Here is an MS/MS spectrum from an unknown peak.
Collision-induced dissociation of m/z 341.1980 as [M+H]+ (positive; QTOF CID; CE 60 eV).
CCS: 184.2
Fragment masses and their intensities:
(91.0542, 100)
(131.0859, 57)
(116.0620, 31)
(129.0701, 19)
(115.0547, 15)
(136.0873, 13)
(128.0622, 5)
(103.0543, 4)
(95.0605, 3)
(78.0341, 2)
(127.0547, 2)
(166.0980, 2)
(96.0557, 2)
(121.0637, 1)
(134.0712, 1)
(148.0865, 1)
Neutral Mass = 340.1899
Fragments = 131.0859 C10H11+; 129.0701 C10H9+; 116.0620 C9H8+; 115.0547 C9H7+; 91.0542 C7H7+
Formula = C19H24N4O2
Smiles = Cc1nnc(C2OCCC2CNC(=O)C2(c3ccccc3C)CC2)[nH]1
